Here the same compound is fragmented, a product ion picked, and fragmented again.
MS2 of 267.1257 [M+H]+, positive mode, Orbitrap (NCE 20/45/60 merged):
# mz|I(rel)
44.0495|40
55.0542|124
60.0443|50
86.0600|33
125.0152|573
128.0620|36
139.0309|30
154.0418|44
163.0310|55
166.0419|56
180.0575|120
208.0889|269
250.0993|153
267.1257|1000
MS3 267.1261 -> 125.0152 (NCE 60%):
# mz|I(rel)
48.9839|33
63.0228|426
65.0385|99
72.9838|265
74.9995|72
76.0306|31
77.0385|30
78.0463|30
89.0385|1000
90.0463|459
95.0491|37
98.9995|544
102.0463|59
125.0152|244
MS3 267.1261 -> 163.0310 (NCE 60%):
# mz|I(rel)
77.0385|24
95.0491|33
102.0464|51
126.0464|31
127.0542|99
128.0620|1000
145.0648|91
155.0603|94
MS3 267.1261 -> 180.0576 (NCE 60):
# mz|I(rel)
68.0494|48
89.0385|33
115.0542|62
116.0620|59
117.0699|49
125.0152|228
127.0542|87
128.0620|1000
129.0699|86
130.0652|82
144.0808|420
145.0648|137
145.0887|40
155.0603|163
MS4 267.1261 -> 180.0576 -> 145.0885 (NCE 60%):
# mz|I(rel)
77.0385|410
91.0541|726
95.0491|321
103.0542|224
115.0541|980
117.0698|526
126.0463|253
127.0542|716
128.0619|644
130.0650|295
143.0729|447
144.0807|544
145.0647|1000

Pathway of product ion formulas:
C14H20ClN2O+ -(C7H14N2O)-> C7H6Cl+
C14H20ClN2O+ -(C4H12N2O)-> C10H8Cl+
C14H20ClN2O+ -(C4H9NO)-> C10H11ClN+ -(Cl)-> C10H11N+
{"formula": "C14H19ClN2O", "smiles": "CC(=O)NC1CCNC(Cc2ccc(Cl)cc2)C1"}
